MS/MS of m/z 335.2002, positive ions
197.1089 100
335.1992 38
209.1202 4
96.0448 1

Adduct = [M+H]+
Neutral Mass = 334.1917
Formula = C16H23FN6O
Fragments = 209.1202 C10H14FN4+; 197.1089 C10H14FN2O+
Groups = tertiary amine; pyrrolidine; pyrimidine
Smiles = Cc1cc(CN2CC(F)CC2CN(C)Cc2nccc(N)n2)on1
Instrument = Bruker timsTOF Pro 2
Collision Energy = 20 eV
Ccs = 173.8
